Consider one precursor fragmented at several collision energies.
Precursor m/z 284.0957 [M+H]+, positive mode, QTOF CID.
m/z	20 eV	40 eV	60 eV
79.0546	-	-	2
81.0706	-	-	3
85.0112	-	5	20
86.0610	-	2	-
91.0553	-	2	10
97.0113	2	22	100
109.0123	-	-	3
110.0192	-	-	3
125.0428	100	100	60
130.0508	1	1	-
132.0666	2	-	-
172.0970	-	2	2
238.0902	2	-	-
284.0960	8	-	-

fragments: 125.0428 C7H9S+; 85.0112 C4H5S+
formula: C13H17NO4S
smiles: CC(C)(C(=O)N1CCOC(C(=O)O)C1)c1cccs1
name: 4-[2-methyl-2-(thiophen-2-yl)propanoyl]morpholine-2-carboxylic acid
